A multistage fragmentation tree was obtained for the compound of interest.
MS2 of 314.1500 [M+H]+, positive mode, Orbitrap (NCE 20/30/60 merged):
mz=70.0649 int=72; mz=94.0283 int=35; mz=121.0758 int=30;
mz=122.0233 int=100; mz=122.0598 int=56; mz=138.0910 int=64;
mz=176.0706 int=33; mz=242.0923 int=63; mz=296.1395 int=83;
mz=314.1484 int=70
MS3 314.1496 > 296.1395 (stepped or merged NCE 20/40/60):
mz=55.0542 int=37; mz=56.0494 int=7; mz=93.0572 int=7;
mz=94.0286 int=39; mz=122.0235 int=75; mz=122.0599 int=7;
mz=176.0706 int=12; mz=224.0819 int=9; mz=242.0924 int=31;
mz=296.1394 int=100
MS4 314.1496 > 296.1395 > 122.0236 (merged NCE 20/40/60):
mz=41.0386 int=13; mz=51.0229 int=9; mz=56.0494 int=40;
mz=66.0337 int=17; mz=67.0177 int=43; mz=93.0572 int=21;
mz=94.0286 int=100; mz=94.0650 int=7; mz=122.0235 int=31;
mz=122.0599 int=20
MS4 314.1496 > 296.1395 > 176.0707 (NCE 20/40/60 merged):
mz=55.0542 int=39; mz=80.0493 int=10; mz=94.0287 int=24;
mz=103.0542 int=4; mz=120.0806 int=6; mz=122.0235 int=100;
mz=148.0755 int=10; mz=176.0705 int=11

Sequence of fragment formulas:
C17H20N3O3+ -(H2O)-> C17H18N3O2+ -(C11H14N2)-> C6H4NO2+
C17H20N3O3+ -(H2O)-> C17H18N3O2+ -(C7H8N2)-> C10H10NO2+
1. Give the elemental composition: C17H19N3O3
2. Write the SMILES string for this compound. O=C(NCC(O)c1ccccn1)c1ccnc(OCC2CC2)c1
